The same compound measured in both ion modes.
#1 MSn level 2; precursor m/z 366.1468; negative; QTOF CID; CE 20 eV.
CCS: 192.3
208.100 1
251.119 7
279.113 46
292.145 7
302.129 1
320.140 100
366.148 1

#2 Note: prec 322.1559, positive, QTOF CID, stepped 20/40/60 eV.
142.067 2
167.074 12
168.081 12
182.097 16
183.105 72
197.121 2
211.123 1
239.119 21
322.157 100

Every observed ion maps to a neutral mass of 321.1486 from 366.1468 as [M+HCOO]-; 321.1486 from 322.1559 as [M+H]+.
formula	C19H19N3O2
fragments	from the [M+H]+ precursor, 239.119 C15H15N2O+; 183.105 C13H13N+; 182.097 C13H12N+; 168.081 C12H10N+; 167.074 C12H9N+
smiles	c1c(C)ccc2nc(C3CC3)cc(C(=O)N3CC(O)(CC#N)C3)c12
